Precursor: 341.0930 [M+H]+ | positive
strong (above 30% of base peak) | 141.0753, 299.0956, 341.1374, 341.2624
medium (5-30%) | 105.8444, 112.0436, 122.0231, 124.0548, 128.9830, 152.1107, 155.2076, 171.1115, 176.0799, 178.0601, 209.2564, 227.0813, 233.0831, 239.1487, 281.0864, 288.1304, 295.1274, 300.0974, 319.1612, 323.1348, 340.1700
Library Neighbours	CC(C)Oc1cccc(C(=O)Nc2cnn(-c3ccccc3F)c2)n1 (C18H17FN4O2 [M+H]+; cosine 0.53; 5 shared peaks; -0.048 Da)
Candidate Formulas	C15H18Cl2N4O (-0.1 ppm), C12H19Cl2FN4O2 (-3.5 ppm), C14H22Cl2O5 (+3.8 ppm), C14H20F3O2PS (-4.8 ppm), C13H19F3N2OS2 (-9.9 ppm); 102 CHNOPSFCl formulas within 10 ppm
Formula	C15H18Cl2N4O
Fragments	176.0799 C9H10N3O+, 141.0753 C5H9N4O+, 122.0231 C4H2N4O+
Smiles	CCn1cc(C(=O)NC(C)(C)Cc2ccc(Cl)cc2Cl)nn1
Instrument	Bruker timsTOF Pro 2
Collision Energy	20 eV
Ccs	252.4
